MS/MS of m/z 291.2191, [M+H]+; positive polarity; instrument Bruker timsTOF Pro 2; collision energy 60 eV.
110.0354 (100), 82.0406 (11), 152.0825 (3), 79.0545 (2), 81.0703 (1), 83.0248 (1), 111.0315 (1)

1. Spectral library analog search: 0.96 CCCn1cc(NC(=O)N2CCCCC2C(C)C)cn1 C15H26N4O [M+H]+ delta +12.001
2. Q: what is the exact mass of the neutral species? 290.2107
3. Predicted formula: C16H26N4O
4. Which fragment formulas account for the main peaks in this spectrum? 152.0825 C7H10N3O+, 110.0354 C4H4N3O+, 82.0406 C3H4N3+
5. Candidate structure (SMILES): CCCn1cc(NC(=O)N2CC3(CCC3)C2C(C)C)cn1
